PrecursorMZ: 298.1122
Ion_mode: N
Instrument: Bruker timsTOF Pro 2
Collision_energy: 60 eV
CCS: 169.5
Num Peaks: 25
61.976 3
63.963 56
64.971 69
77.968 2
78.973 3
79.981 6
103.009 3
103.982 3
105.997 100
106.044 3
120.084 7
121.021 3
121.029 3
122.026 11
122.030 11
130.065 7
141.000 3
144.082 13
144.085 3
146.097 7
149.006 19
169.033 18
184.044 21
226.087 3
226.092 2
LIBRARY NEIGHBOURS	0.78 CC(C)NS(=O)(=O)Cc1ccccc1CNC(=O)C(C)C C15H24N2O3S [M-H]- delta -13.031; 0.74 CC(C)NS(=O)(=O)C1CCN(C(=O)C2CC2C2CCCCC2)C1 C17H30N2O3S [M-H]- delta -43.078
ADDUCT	[M-H]-
FORMULA	C14H21NO4S
SMILES	CCc1ccccc1S(=O)(=O)N(CCC(=O)O)C(C)C
NAME	3-[N-(propan-2-yl)-2-ethylbenzenesulfonamido]propanoic acid
